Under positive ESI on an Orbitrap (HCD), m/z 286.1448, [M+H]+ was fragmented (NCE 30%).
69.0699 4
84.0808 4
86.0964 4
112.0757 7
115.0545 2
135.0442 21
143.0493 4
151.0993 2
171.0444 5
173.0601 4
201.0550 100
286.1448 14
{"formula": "C17H19NO3", "fragments": "201.0550 C12H9O3+, 135.0442 C8H7O2+, 112.0757 C6H10NO+", "diagnostic_ions": "84.0808 = tetrahydropyridinium (piperidine type)", "class": "Alkaloids and derivatives", "np_class": "Alkaloids; Lysine alkaloids; Piperidine alkaloids", "name": "piperine", "smiles": "C(=O)(C=CC=Cc1ccc2c(c1)OCO2)N1CCCCC1", "main_genus": "Piper"}
